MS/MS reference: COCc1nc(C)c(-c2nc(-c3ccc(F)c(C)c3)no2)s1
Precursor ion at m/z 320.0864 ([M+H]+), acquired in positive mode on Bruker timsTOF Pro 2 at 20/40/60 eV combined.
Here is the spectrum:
strong (>30%): 111.0142 [C5H5NS+] 139.0093 288.0611 [C14H11FN3OS+]
medium (5-30%): 68.9800 69.9876 260.0658 [C13H11FN3S+] 320.0870 [C15H15FN3O2S+]
weak (<5%): 216.0941
